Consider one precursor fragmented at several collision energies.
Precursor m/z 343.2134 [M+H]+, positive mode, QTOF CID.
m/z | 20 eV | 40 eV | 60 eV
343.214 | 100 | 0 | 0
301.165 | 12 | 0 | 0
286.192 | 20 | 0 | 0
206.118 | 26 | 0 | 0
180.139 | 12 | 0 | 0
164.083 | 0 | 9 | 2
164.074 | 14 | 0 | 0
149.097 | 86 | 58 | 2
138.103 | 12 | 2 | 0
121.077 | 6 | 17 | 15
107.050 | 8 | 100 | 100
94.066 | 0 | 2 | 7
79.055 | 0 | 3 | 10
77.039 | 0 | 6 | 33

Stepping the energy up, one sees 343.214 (C19H27N4O2+) lose its lead to 107.050 (C7H7O+).
Formula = C19H26N4O2
Smiles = CC(C)Oc1cccc(CN(C)C(=O)NC2CCc3[nH]ncc3C2)c1
Name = 1-methyl-1-{[3-(propan-2-yloxy)phenyl]methyl}-3-(4,5,6,7-tetrahydro-1H-indazol-5-yl)urea
